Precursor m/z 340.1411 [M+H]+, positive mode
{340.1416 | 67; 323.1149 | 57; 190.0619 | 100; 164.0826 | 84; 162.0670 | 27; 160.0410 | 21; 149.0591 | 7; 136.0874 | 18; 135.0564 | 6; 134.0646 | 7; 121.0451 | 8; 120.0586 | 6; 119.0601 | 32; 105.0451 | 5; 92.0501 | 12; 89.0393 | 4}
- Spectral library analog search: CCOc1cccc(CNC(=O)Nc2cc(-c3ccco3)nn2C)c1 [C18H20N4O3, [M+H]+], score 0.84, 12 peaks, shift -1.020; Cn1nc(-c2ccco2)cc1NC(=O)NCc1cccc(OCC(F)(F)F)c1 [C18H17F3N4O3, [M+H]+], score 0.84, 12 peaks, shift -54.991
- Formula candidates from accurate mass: C17H17N5O3 (+2.0 ppm), C13H22FNO8 (+2.6 ppm), C15H14FN9 (-5.3 ppm); 49 CHNOPSFCl formulas within 10 ppm
- Suggest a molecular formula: C17H17N5O3
- What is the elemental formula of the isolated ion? C17H18N5O3+
- Top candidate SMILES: Cn1nc(-c2ccco2)cc1NC(=O)NCc1cccc(C(N)=O)c1
- Instrument: Bruker timsTOF Pro 2
- CE: 20/40/60 eV combined
- CCS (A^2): 175.4
